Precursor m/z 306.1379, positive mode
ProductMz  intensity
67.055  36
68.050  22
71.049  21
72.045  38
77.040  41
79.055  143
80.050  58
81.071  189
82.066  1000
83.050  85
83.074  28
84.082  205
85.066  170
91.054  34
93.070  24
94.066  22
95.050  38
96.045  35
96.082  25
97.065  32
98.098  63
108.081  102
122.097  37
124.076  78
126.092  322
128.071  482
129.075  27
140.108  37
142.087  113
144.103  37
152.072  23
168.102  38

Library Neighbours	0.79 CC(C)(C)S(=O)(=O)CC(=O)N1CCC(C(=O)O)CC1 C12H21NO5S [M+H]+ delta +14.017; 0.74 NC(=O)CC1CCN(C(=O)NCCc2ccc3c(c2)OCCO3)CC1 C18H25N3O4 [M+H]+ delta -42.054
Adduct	[M+H]+
Candidate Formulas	C13H21ClFN3O2 (0.0 ppm), C13H23NO5S (+3.0 ppm), C15H20N3O2P (+4.3 ppm); 28 CHNOPSFCl formulas within 10 ppm
Formula	C13H23NO5S
Fragments	128.071 C6H10NO2+, 126.092 C7H12NO+, 84.082 C5H10N+, 82.066 C5H8N+, 81.071 C6H9+
Rdbe	3
Groups	carboxylic acid; amide; sulfone; piperidine
Smiles	CC(C)(C)S(=O)(=O)CC(=O)N1CCC(CC(=O)O)CC1
Instrument	Bruker timsTOF Pro 2
Collision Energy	60 eV
Ccs	171.3
